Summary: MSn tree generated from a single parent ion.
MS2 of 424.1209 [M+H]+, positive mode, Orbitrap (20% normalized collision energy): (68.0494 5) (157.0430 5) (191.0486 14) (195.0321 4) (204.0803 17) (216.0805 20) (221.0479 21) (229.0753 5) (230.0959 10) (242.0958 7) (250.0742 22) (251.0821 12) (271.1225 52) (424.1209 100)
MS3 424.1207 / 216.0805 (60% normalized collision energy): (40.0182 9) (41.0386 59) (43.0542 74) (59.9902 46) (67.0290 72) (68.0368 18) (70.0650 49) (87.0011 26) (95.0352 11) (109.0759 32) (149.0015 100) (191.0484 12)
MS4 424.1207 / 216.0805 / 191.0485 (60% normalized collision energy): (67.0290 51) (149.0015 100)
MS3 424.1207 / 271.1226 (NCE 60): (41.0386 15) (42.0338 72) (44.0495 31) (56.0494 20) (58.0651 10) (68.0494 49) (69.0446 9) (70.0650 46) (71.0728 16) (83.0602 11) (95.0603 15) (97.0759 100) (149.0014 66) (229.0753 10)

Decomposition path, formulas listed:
C18H23ClN5O3S+, minus C7H4ClNO gives C11H19N4O2S+
Question: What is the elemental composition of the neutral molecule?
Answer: C18H22ClN5O3S
Question: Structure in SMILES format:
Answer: CC(C)n1cnc(S(=O)(=O)N(C)C2CN(Cc3noc4ccc(Cl)cc34)C2)c1
